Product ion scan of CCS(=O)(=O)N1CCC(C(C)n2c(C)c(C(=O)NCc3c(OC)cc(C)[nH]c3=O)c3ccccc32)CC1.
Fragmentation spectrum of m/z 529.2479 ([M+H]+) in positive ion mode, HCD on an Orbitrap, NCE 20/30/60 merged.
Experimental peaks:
# Mass, abundance, assignment
94.0652, 12, C6H8N+
110.0965, 3, C7H12N+
112.1122, 19, C7H14N+
122.0271, 6, C3H8NO2S+
122.0602, 8, C7H8NO+
136.0429, 6, C4H10NO2S+
140.0707, 4, C7H10NO2+
152.0707, 100, C8H10NO2+
158.0603, 23, C10H8NO+
204.1057, 19, C9H18NO2S+
361.1581, 16, C19H25N2O3S+
